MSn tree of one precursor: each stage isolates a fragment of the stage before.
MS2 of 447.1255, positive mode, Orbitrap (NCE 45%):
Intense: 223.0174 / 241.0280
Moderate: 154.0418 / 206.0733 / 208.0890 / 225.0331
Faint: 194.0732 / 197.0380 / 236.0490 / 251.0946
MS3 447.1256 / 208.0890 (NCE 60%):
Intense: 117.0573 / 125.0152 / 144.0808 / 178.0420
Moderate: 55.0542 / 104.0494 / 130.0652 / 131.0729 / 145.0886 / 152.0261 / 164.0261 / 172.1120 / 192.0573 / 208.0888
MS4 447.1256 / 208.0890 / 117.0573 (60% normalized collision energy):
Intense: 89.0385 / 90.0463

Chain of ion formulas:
C21H24ClN4O3S+, minus C9H9N3O3S gives C12H15ClN+, minus C4H8Cl gives C8H7N+
Adduct: [M+H]+
Formula: C21H23ClN4O3S
Smiles: Cc1ccc(Cl)cc1N1CCC(CNC(=O)c2nc(S(C)(=O)=O)n3ccccc23)C1
